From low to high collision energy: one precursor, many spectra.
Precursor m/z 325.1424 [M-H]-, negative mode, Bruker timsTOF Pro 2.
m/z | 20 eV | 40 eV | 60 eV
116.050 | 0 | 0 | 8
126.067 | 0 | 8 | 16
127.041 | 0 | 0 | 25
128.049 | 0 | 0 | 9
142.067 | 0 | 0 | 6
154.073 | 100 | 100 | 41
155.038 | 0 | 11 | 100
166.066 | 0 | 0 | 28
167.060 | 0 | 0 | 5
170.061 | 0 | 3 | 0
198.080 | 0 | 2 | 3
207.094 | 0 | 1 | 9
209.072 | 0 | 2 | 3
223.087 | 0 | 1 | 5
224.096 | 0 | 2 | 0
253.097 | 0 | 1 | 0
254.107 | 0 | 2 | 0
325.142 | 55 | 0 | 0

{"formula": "C16H18N6O2", "smiles": "Cn1cc(CC(=O)N2CCOC(c3nnn[nH]3)C2)c2ccccc21"}
